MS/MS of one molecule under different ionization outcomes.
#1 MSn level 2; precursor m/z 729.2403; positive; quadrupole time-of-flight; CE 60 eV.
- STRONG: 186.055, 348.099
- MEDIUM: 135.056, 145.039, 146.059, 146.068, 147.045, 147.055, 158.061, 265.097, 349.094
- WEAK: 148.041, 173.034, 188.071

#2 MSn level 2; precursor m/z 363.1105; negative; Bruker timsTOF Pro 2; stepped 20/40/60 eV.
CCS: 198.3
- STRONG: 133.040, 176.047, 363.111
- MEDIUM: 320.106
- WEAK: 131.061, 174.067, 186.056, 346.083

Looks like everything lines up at 364.1165 from 729.2403 as [2M+H]+; 364.1178 from 363.1105 as [M-H]- neutral.
Q: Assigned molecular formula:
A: C19H16N4O4
Q: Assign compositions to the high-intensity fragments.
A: from the [2M+H]+ precursor, 265.097 C16H13N2O2+; 186.055 C11H8NO2+; 158.061 C10H8NO+; 146.059 C9H8NO+; 135.056 C7H7N2O+
Q: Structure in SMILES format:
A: NC(=O)Nc1cccc(NC(=O)c2cc(-c3ccc4c(c3)CCO4)no2)c1
